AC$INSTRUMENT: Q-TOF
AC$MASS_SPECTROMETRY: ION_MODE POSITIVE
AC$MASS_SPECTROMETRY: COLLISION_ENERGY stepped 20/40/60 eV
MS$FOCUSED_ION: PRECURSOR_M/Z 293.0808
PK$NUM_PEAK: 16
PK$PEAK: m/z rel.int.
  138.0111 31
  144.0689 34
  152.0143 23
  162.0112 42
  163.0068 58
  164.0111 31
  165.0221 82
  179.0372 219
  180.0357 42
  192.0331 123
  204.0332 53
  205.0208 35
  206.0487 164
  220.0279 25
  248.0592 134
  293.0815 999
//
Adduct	[M+H]+
Candidate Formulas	C13H13ClN4O2 (+2.8 ppm), C11H9F5N4 (-4.2 ppm), C9H17N4O3PS (-8.1 ppm); 56 CHNOPSFCl formulas within 10 ppm
Formula	C13H13ClN4O2
Precursor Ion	C13H14ClN4O2+
Fragments	248.0592 C12H11ClN3O+; 206.0487 C10H9ClN3+; 192.0331 C9H7ClN3+
Smiles	NC(=O)C1CN(c2ncnc3cc(Cl)ccc23)CCO1
